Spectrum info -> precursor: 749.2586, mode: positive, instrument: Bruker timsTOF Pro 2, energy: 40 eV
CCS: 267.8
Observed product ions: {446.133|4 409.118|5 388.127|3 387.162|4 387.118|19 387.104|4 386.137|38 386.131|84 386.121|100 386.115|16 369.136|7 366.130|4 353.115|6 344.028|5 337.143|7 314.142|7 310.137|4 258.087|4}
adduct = [2M+Na]+
formula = C16H18FN5O4
precursor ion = C32H36F2N10NaO8+
smiles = CCc1[nH]nc(C(=O)NCC(Cc2ccc(F)cc2)C(N)=O)c1[N+](=O)[O-]
